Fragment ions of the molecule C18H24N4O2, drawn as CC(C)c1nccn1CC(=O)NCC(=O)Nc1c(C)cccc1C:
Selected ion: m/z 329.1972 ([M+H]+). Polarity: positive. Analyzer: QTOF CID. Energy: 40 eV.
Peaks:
# above 30% of base peak
180.1140 [C9H14N3O+]
# 5-30%
151.0872 [C8H11N2O+]; 96.0685 [C5H8N2+]; 134.0970 [C9H12N+]; 111.0920 [C6H11N2+]; 123.0923 [C7H11N2+]; 219.1134 [C12H15N2O2+]
# below 5%
132.0814 [C9H10N+]; 109.0762 [C6H9N2+]; 160.0762 [C10H10NO+]; 120.0811 [C8H10N+]; 138.0668 [C6H8N3O+]
